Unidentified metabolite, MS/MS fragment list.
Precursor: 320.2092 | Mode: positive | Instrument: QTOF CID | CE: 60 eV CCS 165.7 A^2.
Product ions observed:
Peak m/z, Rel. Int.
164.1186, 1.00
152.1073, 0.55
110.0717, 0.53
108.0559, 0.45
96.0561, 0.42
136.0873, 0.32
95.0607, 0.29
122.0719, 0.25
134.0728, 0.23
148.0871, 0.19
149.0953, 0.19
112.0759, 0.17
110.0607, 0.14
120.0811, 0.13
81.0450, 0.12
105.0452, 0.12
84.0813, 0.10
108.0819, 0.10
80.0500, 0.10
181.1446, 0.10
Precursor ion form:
[M+H]+
Formula:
C16H25N5O2
Which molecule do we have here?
3-methyl-N-[1-(1-methyl-1H-pyrazol-5-yl)piperidin-3-yl]-6-oxopiperidine-3-carboxamide
SMILES:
Cn1nccc1N1CCCC(NC(=O)C2(C)CCC(=O)NC2)C1
